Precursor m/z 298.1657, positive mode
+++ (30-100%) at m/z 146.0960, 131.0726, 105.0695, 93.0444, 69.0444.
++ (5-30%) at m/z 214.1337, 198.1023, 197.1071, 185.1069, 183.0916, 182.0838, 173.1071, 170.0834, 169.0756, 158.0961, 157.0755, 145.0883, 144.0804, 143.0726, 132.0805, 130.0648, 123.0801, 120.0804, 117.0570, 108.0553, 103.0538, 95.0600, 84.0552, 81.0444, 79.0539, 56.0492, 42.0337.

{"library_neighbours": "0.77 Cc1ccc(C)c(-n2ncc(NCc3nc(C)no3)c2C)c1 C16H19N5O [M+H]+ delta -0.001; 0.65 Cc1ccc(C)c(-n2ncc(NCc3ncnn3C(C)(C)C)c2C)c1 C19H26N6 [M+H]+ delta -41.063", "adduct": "[M+H]+", "candidate_formulas": "C12H24FNO6 (-1.2 ppm), C16H19N5O (-1.8 ppm), C13H28FNOS2 (-4.1 ppm); 9 CHNOPSFCl formulas within 5 ppm", "formula": "C16H19N5O", "smiles": "Cc1ccc(C)c(-n2ncc(NCc3noc(C)n3)c2C)c1", "instrument": "Orbitrap ID-X", "collision_energy": "60% (normalized)"}
